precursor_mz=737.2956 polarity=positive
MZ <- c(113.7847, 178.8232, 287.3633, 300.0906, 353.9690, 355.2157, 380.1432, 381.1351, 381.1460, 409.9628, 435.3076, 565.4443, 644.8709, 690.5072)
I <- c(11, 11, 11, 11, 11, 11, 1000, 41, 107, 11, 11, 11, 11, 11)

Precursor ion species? [2M+Na]+. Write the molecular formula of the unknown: C14H18F3N7O. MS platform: Bruker timsTOF Pro 2. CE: 60 eV. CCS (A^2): 259.3.
